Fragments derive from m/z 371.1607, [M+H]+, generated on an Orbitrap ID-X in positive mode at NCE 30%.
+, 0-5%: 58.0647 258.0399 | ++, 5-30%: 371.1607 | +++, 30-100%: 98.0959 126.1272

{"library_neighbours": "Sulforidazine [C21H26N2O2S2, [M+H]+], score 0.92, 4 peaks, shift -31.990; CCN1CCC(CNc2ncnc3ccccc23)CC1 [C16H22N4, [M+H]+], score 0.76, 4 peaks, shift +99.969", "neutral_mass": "370.1537", "formula": "C21H26N2S2", "precursor_ion": "C21H27N2S2+", "class": "Phenothiazines", "smiles": "CSc1ccc2c(c1)N(CCC1CCCCN1C)c1ccccc1S2"}
